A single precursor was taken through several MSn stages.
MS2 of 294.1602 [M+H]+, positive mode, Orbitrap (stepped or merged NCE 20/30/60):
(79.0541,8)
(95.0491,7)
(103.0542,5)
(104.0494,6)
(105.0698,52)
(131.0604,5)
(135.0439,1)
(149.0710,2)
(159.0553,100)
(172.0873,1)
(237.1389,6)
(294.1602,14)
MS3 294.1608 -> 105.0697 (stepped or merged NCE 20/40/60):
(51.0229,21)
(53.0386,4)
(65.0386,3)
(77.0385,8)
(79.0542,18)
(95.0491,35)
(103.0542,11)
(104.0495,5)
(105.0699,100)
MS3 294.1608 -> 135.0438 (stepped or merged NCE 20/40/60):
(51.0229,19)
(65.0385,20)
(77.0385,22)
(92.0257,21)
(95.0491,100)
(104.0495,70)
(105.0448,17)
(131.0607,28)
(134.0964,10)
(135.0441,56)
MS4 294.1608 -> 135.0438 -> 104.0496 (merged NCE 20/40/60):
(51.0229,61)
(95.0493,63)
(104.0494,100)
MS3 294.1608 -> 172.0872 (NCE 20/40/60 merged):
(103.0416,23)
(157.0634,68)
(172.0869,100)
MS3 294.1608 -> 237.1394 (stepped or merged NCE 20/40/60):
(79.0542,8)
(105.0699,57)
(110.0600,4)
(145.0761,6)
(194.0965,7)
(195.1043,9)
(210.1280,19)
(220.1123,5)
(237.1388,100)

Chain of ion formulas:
C18H20N3O+ -(C10H11N3O)-> C8H9+
C18H20N3O+ -(C8H10O)-> C10H10N3+
C18H20N3O+ -(C2H3NO)-> C16H17N2+
Formula	C18H19N3O
Smiles	Cc1cccc(CN(C)C(=O)c2cnn3ccc(C)cc23)c1
